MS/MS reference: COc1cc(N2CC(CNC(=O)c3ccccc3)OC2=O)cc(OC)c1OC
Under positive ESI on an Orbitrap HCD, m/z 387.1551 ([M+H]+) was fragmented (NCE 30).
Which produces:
over 30%: 105.0334 / 222.1125
5 to 30%: 190.0862 / 191.0940
up to 5%: 178.0863 / 196.0969 / 207.0890 / 266.1022
